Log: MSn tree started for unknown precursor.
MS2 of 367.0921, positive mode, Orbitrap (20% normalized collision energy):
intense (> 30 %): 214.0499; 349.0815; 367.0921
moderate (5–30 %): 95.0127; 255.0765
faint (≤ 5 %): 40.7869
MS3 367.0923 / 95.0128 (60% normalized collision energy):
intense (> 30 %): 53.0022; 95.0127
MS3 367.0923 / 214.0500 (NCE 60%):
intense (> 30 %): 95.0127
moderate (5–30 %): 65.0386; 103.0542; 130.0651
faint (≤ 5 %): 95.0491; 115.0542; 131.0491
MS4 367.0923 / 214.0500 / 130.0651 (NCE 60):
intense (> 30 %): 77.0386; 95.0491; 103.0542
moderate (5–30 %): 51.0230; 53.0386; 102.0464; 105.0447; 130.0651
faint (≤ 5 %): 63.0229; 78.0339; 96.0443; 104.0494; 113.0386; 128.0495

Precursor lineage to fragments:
C19H15N2O6+, minus C14H12N2O4 gives C5H3O2+
C19H15N2O6+, minus C7H7NO3 gives C12H8NO3+
{"adduct": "[M+H]+", "formula": "C19H14N2O6", "class": "Benzene and substituted derivatives / Anilides", "smiles": "O=C(Nc1ccc(O)c(C(=O)O)c1)c1cccc(NC(=O)c2ccco2)c1"}
